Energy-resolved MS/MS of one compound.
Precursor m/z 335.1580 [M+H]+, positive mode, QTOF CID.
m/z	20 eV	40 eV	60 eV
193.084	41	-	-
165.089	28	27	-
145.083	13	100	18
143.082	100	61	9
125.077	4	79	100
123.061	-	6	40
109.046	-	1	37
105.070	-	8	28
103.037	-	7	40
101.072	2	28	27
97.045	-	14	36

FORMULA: C15H21F3N2O3
SMILES: CCN(C(=O)CC1CCC(C(F)(F)F)CC1)C1CC(=O)NC1=O
